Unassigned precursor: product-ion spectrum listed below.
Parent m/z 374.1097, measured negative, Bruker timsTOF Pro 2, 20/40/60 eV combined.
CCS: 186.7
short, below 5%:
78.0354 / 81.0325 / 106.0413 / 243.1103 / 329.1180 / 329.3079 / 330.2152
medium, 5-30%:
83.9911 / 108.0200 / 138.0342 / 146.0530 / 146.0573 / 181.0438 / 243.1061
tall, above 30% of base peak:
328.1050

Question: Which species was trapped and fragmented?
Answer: [M+HCOO]-
Question: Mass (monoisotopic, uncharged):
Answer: 329.1122
Question: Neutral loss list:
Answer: CH2O2 (formic acid from the adduct) to 328.1050
Question: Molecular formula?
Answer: C13H17F2N5OS
Question: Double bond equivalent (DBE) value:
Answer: 7
Question: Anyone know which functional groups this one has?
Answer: urea, pyrazole, thiazole
Question: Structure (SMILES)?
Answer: s1ccnc1C(C)(CC)NC(=O)Nc1cnn(CC(F)F)c1
